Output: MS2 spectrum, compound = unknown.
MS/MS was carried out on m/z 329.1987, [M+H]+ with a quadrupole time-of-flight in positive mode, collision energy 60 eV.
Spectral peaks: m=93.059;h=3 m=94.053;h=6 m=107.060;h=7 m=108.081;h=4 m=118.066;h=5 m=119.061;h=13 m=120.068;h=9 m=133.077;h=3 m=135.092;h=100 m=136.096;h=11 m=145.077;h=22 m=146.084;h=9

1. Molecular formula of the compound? C18H24N4O2
2. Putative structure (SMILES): CCCOc1cccc(NC(=O)NCc2cn3c(n2)CCCC3)c1
